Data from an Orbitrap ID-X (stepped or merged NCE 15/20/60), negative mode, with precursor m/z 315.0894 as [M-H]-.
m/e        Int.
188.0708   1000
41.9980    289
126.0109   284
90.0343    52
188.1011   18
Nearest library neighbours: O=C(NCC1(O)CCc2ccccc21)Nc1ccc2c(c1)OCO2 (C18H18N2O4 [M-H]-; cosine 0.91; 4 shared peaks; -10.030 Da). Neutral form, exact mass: 316.0979. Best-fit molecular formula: C17H17ClN2O2. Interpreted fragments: 188.0708 C11H10NO2-, 90.0343 C6H4N-, 41.9980 CNO-. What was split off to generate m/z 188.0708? C6H6ClN. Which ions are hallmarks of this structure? 41.9980 = cyanate. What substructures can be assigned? alcohol, urea, benzene ring, aryl chloride. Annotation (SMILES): O=C(NCC1(O)CCc2ccccc21)Nc1ccccc1Cl.
